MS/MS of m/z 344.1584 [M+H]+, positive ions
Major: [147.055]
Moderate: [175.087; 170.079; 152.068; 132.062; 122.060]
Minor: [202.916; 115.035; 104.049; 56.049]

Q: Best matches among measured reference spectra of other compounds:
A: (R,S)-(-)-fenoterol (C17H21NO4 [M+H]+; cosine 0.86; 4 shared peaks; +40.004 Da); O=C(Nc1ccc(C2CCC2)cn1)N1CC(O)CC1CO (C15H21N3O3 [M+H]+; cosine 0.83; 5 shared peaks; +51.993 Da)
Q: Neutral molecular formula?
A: C16H20F3N3O2
Q: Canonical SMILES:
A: O=C(Nc1ccc(C2CCC2)cn1)N1CCC(O)(C(F)(F)F)CC1
Q: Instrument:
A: Orbitrap ID-X
Q: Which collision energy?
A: 60% (normalized)
